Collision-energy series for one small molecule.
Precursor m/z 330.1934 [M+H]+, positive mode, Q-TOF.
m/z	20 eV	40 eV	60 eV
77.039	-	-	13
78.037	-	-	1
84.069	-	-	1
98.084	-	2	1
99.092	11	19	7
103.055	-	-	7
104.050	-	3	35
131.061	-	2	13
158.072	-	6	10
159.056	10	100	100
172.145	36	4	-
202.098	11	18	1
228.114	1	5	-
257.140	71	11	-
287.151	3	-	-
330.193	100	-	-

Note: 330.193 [C17H24N5O2+] is the top peak at low CE, replaced by 159.056 [C9H7N2O+] once the energy is high.
Q: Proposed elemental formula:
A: C17H23N5O2
Q: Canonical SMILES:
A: CCNC(=O)CN1CCN(C(=O)c2n[nH]c3ccc(C)cc23)CC1
